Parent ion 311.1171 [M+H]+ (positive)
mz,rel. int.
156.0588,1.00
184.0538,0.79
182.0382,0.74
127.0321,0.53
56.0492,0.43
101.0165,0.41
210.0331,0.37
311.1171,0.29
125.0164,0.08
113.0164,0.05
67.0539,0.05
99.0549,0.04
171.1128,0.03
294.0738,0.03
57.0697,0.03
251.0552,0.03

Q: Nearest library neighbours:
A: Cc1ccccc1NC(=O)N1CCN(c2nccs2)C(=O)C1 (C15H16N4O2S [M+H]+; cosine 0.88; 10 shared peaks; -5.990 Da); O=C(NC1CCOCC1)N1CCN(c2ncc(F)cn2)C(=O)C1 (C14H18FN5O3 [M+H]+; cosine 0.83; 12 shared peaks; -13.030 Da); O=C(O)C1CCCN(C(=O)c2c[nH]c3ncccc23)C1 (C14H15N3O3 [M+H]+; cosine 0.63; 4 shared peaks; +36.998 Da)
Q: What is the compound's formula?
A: C13H18N4O3S
Q: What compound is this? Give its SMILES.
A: O=C(NC1CCOCC1)N1CCN(c2nccs2)C(=O)C1
Q: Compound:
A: N-(oxan-4-yl)-3-oxo-4-(1,3-thiazol-2-yl)piperazine-1-carboxamide
Q: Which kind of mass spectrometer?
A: Orbitrap ID-X
Q: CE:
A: NCE 20/30/60 merged
